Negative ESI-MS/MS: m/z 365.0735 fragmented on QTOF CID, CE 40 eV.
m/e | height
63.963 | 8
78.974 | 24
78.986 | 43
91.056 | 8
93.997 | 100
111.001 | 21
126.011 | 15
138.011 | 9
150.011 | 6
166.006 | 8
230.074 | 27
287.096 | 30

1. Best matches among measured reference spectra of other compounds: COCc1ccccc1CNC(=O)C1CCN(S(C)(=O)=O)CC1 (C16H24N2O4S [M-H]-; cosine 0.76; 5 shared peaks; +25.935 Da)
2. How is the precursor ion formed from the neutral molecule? [M-H]-
3. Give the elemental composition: C17H19ClN2O3S
4. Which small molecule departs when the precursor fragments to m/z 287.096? CH2O2S
5. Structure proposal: Cc1ccc(CNC(=O)CN(c2ccc(Cl)cc2)S(C)(=O)=O)cc1
6. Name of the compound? 2-[N-(4-chlorophenyl)methanesulfonamido]-N-[(4-methylphenyl)methyl]acetamide
